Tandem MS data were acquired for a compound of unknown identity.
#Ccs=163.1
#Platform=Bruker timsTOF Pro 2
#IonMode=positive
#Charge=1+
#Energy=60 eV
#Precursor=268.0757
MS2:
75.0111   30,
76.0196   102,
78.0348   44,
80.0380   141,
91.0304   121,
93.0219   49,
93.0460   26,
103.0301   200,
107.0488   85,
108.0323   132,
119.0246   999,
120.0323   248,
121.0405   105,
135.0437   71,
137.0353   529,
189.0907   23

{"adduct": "[M+H]+", "formula": "C11H13N3O3S", "smiles": "CCCc1nc(-c2ccnc(S(C)(=O)=O)c2)no1"}
